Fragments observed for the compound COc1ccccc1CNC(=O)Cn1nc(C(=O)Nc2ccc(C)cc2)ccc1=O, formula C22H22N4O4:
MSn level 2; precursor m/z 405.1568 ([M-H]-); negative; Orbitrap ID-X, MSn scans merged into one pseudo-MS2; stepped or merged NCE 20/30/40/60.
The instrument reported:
{"m_z": [41.998, 44.998, 66.035, 81.022, 82.030, 106.066, 109.041, 213.067, 214.075, 215.083, 242.093, 405.156], "intensity": [142, 32, 129, 920, 72, 92, 448, 26, 999, 34, 130, 41]}
